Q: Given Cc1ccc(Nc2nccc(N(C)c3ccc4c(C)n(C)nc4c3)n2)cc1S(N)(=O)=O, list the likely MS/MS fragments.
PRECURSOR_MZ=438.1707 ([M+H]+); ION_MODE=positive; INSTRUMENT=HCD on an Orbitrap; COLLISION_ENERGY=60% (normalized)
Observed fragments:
357.1823 100 C21H21N6+
342.1589 40 C20H18N6+
341.1512 45 C20H17N6+
328.1558 28 C20H18N5+
327.1358 40
326.1400 16 C20H16N5+
302.1406 18
301.1335 14
211.1101 16
184.0868 37 C11H10N3+
174.1023 15 C10H12N3+
56.0492 38
